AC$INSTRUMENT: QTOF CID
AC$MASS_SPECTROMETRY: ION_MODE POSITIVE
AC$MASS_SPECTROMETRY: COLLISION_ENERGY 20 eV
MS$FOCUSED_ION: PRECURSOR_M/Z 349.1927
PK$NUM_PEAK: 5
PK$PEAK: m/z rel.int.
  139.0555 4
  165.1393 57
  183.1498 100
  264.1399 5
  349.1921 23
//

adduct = [M+H]+
candidate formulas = C19H25FN2O3 (+1.4 ppm), C17H22F2N6 (-5.7 ppm), C16H29FN2O3S (-8.2 ppm), C17H24F4N2O (+8.5 ppm), C14H23F3N6O (-9.0 ppm); 40 CHNOPSFCl formulas within 10 ppm
formula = C19H25FN2O3
smiles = COc1ccc(F)cc1CC(=O)N1CCCCC1CN1CCCC1=O
